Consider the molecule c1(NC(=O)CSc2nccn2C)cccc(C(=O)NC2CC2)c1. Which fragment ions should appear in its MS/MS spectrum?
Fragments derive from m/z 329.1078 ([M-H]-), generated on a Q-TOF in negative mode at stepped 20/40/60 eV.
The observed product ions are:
81.048 0.04 | 97.995 0.08 | 113.019 1.00 | 118.031 0.07 | 201.067 0.31 | 232.042 0.03 | 255.128 0.33 | 329.109 0.57
Ion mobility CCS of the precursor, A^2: 182.8
